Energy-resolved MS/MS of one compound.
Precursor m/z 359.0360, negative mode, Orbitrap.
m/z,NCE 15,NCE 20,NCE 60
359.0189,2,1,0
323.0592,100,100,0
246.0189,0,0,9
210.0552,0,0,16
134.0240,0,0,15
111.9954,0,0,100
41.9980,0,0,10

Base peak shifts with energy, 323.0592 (C18H12ClN2O2-) first, then 111.9954 (C5H3ClN-) at the top of the ramp.
Adduct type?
[M+Cl]-
Candidate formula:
C18H13ClN2O2
Proposed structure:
O=C(Nc1ccc(Oc2ccccc2)cc1)c1ccnc(Cl)c1
Compound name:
2-chloro-N-(4-phenoxyphenyl)isonicotinamide
